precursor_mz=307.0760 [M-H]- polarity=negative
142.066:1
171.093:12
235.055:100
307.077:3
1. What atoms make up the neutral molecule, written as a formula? C14H16N2O4S
2. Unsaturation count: 8
3. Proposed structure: Cc1ccc2cccnc2c1S(=O)(=O)N(C)CCC(=O)O
4. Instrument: Bruker timsTOF Pro 2
5. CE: 20 eV
6. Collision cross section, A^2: 166.9
